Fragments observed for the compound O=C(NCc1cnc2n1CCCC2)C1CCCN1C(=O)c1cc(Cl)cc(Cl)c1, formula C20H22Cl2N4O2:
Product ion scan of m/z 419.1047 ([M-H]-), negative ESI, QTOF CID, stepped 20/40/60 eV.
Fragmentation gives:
|Mass|norm. int.|Annotation|
|:---|:---|:---|
|144.9615|0.18|C6H3Cl2-|
|187.0505|0.25||
|206.0396|0.12|C11H9ClNO-|
|242.0147|0.36|C11H10Cl2NO-|
|245.1047|0.73|C12H13N4O2-|
|272.1046|1.00||
|273.1361|0.39|C14H17N4O2-|
|419.1047|0.80|C20H21Cl2N4O2-|
